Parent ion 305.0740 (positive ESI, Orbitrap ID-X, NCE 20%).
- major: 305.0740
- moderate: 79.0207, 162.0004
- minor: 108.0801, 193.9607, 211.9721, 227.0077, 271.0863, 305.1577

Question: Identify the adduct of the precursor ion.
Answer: [M+H]+
Question: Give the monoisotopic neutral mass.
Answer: 304.0670
Question: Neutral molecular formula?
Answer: C18H12N2OS
Question: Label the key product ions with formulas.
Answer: 162.0004 C8H4NOS+
Question: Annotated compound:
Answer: 2-mercapto-3-(1-naphthyl)quinazolin-4(3H)-one
Question: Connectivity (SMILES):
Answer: Sc1nc2ccccc2c(=O)n1-c1cccc2ccccc12
